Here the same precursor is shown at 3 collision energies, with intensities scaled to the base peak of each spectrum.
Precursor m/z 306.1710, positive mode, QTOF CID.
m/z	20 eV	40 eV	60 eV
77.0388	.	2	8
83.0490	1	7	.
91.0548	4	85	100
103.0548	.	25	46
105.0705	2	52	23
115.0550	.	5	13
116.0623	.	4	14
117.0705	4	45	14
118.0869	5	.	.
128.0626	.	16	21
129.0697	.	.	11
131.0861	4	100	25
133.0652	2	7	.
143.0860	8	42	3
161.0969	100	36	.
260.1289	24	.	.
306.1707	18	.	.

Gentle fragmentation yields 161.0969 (C11H13O+) as the main ion, while stronger fragmentation makes 91.0548 (C7H7+) the main ion.
{"adduct": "[M+H]+", "formula": "C17H23NO4", "smiles": "O=C(CCNC(=O)C1(c2ccccc2)CCOCC1)OCC"}
